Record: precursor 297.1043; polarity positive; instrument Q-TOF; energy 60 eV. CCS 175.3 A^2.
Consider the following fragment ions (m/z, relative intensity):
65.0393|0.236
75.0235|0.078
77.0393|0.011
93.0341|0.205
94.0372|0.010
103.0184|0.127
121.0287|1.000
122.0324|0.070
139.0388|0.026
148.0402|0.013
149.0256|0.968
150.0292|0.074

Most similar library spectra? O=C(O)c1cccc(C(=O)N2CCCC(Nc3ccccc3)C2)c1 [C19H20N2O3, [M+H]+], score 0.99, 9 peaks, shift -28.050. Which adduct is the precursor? [M+H]+. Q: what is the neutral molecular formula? C14H14F2N2O3. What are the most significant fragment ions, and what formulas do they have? 121.0287 C7H5O2+, 103.0184 C7H3O+, 75.0235 C6H3+. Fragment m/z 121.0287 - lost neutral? C7H10F2N2O. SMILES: CC(C)(C)OC(=O)c1ccc(-c2nnc(C(F)F)o2)cc1.
